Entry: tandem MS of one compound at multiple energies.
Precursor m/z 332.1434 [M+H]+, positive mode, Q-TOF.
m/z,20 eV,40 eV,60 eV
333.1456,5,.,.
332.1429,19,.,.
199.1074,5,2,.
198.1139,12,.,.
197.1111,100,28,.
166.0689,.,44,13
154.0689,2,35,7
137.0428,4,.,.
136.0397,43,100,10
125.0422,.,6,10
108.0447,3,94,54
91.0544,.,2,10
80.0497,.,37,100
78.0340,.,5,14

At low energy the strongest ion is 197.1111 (C10H17N2S+), but at high energy 80.0497 (C5H6N+) outgrows it.
1. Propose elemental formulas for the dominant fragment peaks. 197.1111 C10H17N2S+, 166.0689 C9H12NS+, 154.0689 C8H12NS+, 136.0397 C7H6NO2+, 108.0447 C6H6NO+, 80.0497 C5H6N+, 78.0340 C5H4N+
2. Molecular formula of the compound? C17H21N3O2S
3. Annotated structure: Cc1nc2c(s1)CCCC2CN(C)C(=O)Cn1ccccc1=O
